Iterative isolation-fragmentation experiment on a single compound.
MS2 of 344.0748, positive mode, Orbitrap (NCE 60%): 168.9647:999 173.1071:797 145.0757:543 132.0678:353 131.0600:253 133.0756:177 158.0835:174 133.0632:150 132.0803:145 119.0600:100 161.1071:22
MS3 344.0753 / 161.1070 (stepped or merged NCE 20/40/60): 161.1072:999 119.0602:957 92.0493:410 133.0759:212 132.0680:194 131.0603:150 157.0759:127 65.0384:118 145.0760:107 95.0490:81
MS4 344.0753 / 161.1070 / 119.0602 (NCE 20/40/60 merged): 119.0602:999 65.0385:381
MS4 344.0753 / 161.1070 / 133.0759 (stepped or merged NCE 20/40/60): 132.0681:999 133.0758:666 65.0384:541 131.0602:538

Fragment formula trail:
C17H19BrN3+, minus C7H6BrN gives C10H13N2+, minus C3H6 gives C7H7N2+
C17H19BrN3+, minus C7H6BrN gives C10H13N2+, minus C2H4 gives C8H9N2+
Ion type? [M+H]+
Neutral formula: C17H18BrN3
Inferred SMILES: CCCn1c(CNc2ccc(Br)cc2)nc2ccccc21
